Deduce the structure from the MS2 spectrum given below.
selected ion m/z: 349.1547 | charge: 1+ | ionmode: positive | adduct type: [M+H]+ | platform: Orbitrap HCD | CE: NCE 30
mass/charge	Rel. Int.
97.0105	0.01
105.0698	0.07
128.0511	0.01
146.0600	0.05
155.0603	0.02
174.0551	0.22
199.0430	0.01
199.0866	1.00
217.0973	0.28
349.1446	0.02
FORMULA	C21H20N2O3
SMILES	Cc1ccc(CC(=O)OCCNC(=O)c2ccc3ccccc3n2)cc1
